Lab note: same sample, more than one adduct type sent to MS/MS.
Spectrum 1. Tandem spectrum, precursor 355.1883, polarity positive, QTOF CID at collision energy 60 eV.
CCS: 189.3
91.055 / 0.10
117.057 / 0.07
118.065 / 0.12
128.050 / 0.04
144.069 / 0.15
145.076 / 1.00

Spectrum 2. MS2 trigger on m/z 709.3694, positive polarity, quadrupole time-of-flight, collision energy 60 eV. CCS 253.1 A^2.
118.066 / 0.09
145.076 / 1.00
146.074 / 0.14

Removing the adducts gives 354.1810 from 355.1883 as [M+H]+, 354.1811 from 709.3694 as [2M+H]+.
Formula: C18H22N6O2
Fragments: from the [M+H]+ precursor, 145.076 C9H9N2+; 144.069 C9H8N2+; 128.050 C9H6N+; 91.055 C7H7+
Smiles: CC(=O)NC1(c2nc(C)no2)CCN(Cc2ccc3c(c2)ncn3C)C1
Name: N-[3-(3-methyl-1,2,4-oxadiazol-5-yl)-1-[(1-methyl-1H-1,3-benzodiazol-5-yl)methyl]pyrrolidin-3-yl]acetamide
